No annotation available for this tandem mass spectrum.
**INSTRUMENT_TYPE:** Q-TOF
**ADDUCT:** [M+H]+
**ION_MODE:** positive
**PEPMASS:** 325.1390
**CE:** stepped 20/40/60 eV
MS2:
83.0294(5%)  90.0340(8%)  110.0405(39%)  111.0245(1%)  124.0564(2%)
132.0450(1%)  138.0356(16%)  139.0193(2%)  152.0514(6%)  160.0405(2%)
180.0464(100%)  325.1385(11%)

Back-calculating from [M+H]+, 325.1390 - 1.0073 yields a neutral mass of 324.1317 Da.
Elemental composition C16H21FN2O2S (+2.9 ppm, RDBE 7), picked from 51 formulas within 10 ppm.
With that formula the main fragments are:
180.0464 C9H7FNO2+, loss of C7H15NS
152.0514 C8H7FNO+, loss of C8H15NOS
138.0356 C7H5FNO+, loss of C9H17NOS
110.0405 C6H5FN+, loss of C10H17NO2S
90.0340 C6H4N+, loss of C10H18FNO2S
Annotated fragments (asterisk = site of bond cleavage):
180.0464 *C(=O)c1ccc(F)c(NC(C)=O)c1
152.0514 *c1ccc(F)c(NC(C)=O)c1
110.0405 *Nc1cc(*)ccc1F
Structure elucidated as O=C(C)Nc1cc(C(=O)N2CCSC(C(C)C)C2)ccc1F; its formula is C16H21FN2O2S.
